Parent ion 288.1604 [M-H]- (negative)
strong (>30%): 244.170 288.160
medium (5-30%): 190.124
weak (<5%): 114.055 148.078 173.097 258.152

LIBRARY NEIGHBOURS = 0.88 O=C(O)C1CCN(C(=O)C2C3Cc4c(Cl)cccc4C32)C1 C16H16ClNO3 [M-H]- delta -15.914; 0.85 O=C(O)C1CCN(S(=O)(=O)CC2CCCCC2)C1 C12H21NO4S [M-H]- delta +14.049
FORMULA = C17H23NO3
GROUPS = carboxylic acid; amide; benzene ring; pyrrolidine
SMILES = CC(C)C(Cc1ccccc1)C(=O)N1CCC(C(=O)O)C1
INSTRUMENT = Bruker timsTOF Pro 2
COLLISION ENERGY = stepped 20/40/60 eV
CCS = 181.8
